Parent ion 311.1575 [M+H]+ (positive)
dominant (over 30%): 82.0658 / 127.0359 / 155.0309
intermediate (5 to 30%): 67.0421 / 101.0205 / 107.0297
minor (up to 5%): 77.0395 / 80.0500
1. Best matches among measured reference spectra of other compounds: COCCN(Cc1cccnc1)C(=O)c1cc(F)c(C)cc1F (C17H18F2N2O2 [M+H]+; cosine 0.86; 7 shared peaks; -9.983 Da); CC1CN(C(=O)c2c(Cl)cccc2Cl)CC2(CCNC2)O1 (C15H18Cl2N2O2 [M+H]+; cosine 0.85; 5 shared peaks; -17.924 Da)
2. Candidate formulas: C15H25ClF2O2 (-2.9 ppm), C16H20F2N2O2 (+3.0 ppm), C16H23FN2OS (-4.2 ppm), C18H27ClS (-6.4 ppm), C12H27N2O3PS (+7.2 ppm); 28 CHNOPSFCl formulas within 10 ppm
3. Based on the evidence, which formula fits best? C16H20F2N2O2
4. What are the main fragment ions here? 155.0309 C8H5F2O+, 127.0359 C7H5F2+, 107.0297 C7H4F+, 82.0658 C5H8N+, 67.0421 C4H5N+
5. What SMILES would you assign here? Cc1cc(F)c(C(=O)N2CC(C)OC3(CCNC3)C2)cc1F
6. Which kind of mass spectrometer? Bruker timsTOF Pro 2
7. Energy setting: 60 eV
8. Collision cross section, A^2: 175.2
